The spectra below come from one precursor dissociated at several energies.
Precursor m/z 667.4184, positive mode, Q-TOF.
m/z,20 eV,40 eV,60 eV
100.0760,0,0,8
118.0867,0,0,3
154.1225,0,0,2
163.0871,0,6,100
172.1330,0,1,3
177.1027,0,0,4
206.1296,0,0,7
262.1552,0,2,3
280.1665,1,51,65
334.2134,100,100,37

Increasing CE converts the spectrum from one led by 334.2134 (C18H28N3O3+) to one led by 163.0871 (C9H11N2O+).
{"adduct": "[2M+H]+", "formula": "C18H27N3O3", "smiles": "O=C(c1n[nH]c2c1CCCCC2)N1CCOC(COCC2CC2)C1"}
